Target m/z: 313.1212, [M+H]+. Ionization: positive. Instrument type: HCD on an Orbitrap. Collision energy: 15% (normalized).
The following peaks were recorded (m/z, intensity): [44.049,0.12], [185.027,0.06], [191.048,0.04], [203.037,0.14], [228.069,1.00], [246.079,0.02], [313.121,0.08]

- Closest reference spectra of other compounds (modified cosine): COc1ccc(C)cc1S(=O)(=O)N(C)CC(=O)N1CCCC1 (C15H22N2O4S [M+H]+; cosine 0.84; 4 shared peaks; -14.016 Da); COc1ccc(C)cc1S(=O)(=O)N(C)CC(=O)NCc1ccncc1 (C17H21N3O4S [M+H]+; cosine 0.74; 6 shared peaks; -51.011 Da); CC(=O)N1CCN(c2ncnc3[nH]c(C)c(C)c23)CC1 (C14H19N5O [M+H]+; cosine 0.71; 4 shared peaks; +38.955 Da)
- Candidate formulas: C14H20N2O4S (-1.5 ppm), C14H26ClFS2 (-3.0 ppm), C14H17F5O2 (-3.0 ppm); 24 CHNOPSFCl formulas within 5 ppm
- Give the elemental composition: C14H20N2O4S
- Which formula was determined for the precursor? C14H21N2O4S+
- Which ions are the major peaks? 228.069 C10H14NO3S+, 191.048 C6H11N2O3S+, 185.027 C8H9O3S+, 44.049 C2H6N+
- SMILES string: COc1ccc(C)cc1S(=O)(=O)N(C)CC(=O)NC1CC1
